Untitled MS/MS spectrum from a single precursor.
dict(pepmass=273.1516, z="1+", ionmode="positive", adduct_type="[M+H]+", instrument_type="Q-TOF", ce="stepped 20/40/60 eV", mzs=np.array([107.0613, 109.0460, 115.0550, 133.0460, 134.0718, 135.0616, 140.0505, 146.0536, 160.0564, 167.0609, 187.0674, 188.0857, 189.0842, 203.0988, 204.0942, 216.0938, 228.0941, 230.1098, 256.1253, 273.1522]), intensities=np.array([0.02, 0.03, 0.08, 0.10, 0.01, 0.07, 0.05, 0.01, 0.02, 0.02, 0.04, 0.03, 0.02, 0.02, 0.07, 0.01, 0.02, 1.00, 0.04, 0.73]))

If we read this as [M+H]+, the neutral should be 273.1516 - 1.0073 = 272.1443 Da.
Considering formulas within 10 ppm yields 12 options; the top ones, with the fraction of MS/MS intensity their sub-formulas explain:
C14H24O3S -1.1 ppm, 4%
C12H18F2N4O -2.0 ppm, 77%
C15H17FN4 +2.2 ppm, 95%
C7H21FN6O2S +4.6 ppm, 73%
Top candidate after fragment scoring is C15H17FN4 at +2.2 ppm with RDBE 9.
Assign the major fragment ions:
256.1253 C15H15FN3+, loss of ammonia (H3N)
230.1098 C13H13FN3+, loss of C2H5N
204.0942 C11H11FN3+, loss of C4H7N
187.0674 C11H8FN2+, loss of C4H10N2
109.0460 C7H6F+, loss of C8H12N4; fluorobenzyl
This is 4-(2-fluorophenyl)-5-methyl-2-(piperazin-1-yl)pyrimidine (C15H17FN4): c1cccc(-c2nc(N3CCNCC3)ncc2C)c1F
